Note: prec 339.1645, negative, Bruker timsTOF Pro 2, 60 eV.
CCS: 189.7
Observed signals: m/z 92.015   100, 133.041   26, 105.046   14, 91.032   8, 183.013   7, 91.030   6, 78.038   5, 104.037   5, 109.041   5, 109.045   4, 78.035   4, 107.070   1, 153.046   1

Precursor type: [M-H]-. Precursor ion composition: C16H21F2N4O2-. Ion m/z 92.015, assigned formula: C5H2NO-. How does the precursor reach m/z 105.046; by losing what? C10H16F2N2O2. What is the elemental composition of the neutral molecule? C16H22F2N4O2. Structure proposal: O=C(Nc1cccc(OCC(F)F)n1)NC1CCN(C2CC2)CC1. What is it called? 1-(1-cyclopropylpiperidin-4-yl)-3-[6-(2,2-difluoroethoxy)pyridin-2-yl]urea.
